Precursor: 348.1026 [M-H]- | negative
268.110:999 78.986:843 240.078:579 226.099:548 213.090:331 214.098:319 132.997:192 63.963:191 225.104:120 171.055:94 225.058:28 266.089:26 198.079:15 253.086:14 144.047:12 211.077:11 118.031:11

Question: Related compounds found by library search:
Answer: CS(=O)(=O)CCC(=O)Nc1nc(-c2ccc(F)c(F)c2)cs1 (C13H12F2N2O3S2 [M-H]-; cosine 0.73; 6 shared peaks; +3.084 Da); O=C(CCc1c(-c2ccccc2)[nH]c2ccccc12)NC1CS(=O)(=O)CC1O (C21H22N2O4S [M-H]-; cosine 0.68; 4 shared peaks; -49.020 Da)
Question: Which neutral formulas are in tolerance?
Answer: C16H19N3O4S (+0.7 ppm), C16H17ClFN5O (-2.0 ppm), C12H18F2N5O3P (-4.7 ppm), C17H20NO5P (+5.6 ppm), C14H22ClFN3O2P (-6.7 ppm); 83 CHNOPSFCl formulas within 10 ppm
Question: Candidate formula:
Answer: C16H19N3O4S
Question: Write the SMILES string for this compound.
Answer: CCc1cc(=O)[nH]c(-c2cccc(NC(=O)CCS(C)(=O)=O)c2)n1
Question: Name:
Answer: N-[3-(4-ethyl-6-oxo-1,6-dihydropyrimidin-2-yl)phenyl]-3-methanesulfonylpropanamide
Question: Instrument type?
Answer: Bruker timsTOF Pro 2
Question: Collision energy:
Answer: 40 eV
Question: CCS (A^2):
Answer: 180.6
